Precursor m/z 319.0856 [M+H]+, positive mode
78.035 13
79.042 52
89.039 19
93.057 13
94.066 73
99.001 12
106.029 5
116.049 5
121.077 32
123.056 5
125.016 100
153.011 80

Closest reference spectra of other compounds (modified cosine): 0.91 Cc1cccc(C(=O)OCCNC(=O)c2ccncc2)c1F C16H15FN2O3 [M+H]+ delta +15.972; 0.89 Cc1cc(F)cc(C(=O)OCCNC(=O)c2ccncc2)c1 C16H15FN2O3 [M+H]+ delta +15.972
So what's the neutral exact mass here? 318.0771
Best-fit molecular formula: C16H15ClN2O3
Formula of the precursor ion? C16H16ClN2O3+
Neutral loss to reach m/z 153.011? C8H10N2O2
Diagnostic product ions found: 125.016 = chlorobenzyl
Connectivity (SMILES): C(=O)(OCCNC(=O)c1ccncc1)c1cccc(C)c1Cl
Which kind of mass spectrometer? Bruker timsTOF Pro 2
Collision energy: 60 eV
Collision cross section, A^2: 176.5
